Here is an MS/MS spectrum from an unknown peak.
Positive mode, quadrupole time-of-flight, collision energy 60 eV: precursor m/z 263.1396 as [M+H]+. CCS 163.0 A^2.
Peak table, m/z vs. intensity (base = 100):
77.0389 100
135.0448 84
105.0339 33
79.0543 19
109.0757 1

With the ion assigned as [M+H]+, the free molecule has mass 263.1396 - 1.0073 = 262.1323.
At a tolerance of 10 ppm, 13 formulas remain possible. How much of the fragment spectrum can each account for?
C7H18N8OS -0.4 ppm, 86%
C14H18N2O3 +2.2 ppm, 100%
C7H15FN8O2 +8.1 ppm, 86%
The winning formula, C14H18N2O3, shows a +2.2 ppm deviation and RDBE 7.
Annotated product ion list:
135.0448 C8H7O2+, loss of C6H12N2O; methylenedioxybenzyl or methoxybenzoyl
105.0339 C7H5O+, loss of C7H14N2O2
79.0543 C6H7+, loss of C8H12N2O3
77.0389 C6H5+, loss of C8H14N2O3; phenyl
For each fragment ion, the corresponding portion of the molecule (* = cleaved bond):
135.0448 *Cc1ccc2c(c1)OCO2
Identified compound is N-[(1,3-dioxaindan-5-yl)methyl]-N-methylpyrrolidine-3-carboxamide; C14H18N2O3; O1COc2ccc(CN(C)C(=O)C3CCNC3)cc21
